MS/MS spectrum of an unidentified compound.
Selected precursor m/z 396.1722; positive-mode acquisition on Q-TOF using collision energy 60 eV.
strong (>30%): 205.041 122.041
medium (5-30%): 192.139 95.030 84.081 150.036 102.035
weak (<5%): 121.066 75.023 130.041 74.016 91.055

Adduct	[M+H]+
Neutral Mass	395.1645
Precursor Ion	C22H23FN3O3+
Fragments	205.041 C10H6FN2O2+; 95.030 C6H4F+; 84.081 C5H10N+
Diagnostic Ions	84.081 = tetrahydropyridinium (piperidine type)
Formula	C22H22FN3O3
Rdbe	13
Groups	amide, phenol, methoxy, benzene ring, piperidine, pyrazole, aryl fluoride
Smiles	COc1cccc(C2CCN(C(=O)c3nn(-c4ccccc4F)cc3O)CC2)c1
Name	1-(2-fluorophenyl)-3-[4-(3-methoxyphenyl)piperidine-1-carbonyl]-1H-pyrazol-4-ol
